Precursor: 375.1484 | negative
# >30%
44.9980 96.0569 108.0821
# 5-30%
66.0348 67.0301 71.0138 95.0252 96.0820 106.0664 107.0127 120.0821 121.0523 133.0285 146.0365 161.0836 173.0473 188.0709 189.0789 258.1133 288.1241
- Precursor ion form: [M+HCOO]-
- Anyone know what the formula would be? C14H20F2N4O3
- Product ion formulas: 108.0821 C7H10N-; 106.0664 C7H8N-; 96.0569 C4H6N3-; 71.0138 C3H3O2-; 66.0348 C4H4N-
- What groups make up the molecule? urea; morpholine; pyrazole
- Which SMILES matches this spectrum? Cn1ncc(NC(=O)N2CCOC(C3CCCO3)C2)c1C(F)F
- MS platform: Orbitrap ID-X
- CE: NCE 60%
